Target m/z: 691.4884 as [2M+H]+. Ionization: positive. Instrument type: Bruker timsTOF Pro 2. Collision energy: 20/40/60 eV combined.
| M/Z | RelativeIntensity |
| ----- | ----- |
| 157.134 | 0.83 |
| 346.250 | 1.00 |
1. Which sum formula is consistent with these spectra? C20H31N3O2
2. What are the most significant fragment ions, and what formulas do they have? 346.250 C20H32N3O2+; 157.134 C8H17N2O+
3. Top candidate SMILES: CC(=O)N1CCC(CN(C)C(=O)NC(C)Cc2cc(C)cc(C)c2)C1
4. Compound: 3-[(1-acetylpyrrolidin-3-yl)methyl]-1-[1-(3,5-dimethylphenyl)propan-2-yl]-3-methylurea
